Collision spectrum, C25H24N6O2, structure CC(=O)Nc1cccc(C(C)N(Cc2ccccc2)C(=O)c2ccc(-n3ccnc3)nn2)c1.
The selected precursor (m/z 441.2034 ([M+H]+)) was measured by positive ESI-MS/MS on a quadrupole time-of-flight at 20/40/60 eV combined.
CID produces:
(91.0547, 10) C7H7+, (103.0548, 3) C8H7+, (120.0814, 63) C8H10N+, (144.0814, 3) C10H10N+, (162.0922, 71) C10H12NO+,
(280.1205, 100) C15H14N5O+, (441.2049, 12) C25H25N6O2+
